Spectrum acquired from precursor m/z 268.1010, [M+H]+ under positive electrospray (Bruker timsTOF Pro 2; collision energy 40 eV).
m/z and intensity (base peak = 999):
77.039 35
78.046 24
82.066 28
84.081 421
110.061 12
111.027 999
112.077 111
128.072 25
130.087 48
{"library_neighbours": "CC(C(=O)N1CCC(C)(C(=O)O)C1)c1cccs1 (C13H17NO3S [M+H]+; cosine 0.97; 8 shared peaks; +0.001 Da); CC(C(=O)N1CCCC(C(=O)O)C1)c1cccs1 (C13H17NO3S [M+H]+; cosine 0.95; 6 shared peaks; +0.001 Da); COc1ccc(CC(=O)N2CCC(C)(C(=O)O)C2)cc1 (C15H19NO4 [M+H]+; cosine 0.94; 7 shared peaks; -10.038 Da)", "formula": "C13H17NO3S", "rdbe": "6", "groups": "carboxylic acid, amide, pyrrolidine, thiophene", "smiles": "Cc1ccc(CC(=O)N2CCC(C)(C(=O)O)C2)s1", "name": "3-methyl-1-[2-(5-methylthiophen-2-yl)acetyl]pyrrolidine-3-carboxylic acid"}
